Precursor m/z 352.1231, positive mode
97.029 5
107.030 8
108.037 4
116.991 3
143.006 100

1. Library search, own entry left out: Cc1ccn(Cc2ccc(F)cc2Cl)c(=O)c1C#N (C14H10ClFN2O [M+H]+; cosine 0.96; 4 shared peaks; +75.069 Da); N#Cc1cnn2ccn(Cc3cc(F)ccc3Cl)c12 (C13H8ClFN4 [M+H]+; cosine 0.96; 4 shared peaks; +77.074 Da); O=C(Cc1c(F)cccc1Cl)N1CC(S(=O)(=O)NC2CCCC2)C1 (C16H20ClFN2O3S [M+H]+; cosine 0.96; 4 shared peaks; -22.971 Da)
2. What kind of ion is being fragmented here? [M+H]+
3. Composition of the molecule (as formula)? C17H19ClFN3O2
4. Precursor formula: C17H20ClFN3O2+
5. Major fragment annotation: 143.006 C7H5ClF+; 108.037 C7H5F+; 107.030 C7H4F+
6. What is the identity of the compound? [(3-chloro-2-fluorophenyl)methyl]({[(2S,3S)-2-(3-cyclopropyl-1,2,4-oxadiazol-5-yl)oxolan-3-yl]methyl})amine
7. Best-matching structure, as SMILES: Fc1c(Cl)cccc1CNCC1CCOC1c1nc(C2CC2)no1
8. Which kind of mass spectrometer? Bruker timsTOF Pro 2
9. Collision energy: 60 eV
10. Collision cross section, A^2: 179.0
